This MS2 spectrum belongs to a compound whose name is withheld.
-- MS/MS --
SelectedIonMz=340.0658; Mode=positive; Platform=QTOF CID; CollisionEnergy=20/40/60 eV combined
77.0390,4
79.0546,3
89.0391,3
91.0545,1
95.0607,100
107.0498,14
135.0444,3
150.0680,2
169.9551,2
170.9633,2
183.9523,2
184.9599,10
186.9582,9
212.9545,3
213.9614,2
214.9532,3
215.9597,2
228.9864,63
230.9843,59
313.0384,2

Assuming [M+H]+, subtracting the adduct gives 340.0658 - 1.0073 = 339.0585 Da for the neutral.
Allowing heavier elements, C14H18BrN3O2 fits at +0.8 ppm (RDBE 7).
Interpreting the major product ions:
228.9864 C9H10BrO2+, loss of C5H9N3
184.9599 C7H6BrO+, loss of C7H13N3O
107.0498 C7H7O+, loss of C7H12BrN3O; hydroxybenzyl
95.0607 C5H7N2+, loss of C9H12BrNO2
77.0390 C6H5+, loss of C8H14BrN3O2; phenyl
Candidate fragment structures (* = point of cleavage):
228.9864 *Cc1cc(OC)c(OC)cc1Br
95.0607 *Cc1cnn(C)c1
Candidate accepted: COc1cc(CNCc2cnn(C)c2)c(Br)cc1OC, C14H18BrN3O2.
